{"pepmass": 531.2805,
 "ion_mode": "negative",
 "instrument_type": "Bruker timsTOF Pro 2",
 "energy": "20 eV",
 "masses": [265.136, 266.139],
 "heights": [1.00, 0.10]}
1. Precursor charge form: [2M-H]-
2. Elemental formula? C14H19FN2O2
3. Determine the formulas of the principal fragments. 265.136 C14H18FN2O2-
